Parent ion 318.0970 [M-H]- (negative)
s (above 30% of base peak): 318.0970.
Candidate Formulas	C15H12F3N5 (-0.6 ppm), C9H14FN7O5 (+0.7 ppm), C10H18N5O5P (-0.9 ppm), C10H21ClF2N3O2P (+4.6 ppm); 26 CHNOPSFCl formulas within 5 ppm
Formula	C15H12F3N5
Instrument	Orbitrap ID-X
Collision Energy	20% (normalized)
